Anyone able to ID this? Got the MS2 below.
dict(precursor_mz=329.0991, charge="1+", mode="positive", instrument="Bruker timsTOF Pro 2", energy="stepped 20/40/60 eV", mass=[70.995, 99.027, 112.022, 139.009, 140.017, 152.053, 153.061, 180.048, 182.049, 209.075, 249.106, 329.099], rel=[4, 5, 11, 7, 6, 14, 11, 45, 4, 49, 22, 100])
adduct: [M+H]+
formula: C14H20N2O3S2
rdbe: 6
smiles: Cc1nc(CC2CC2)sc1C(=O)N1CCC(S(C)(=O)=O)C1
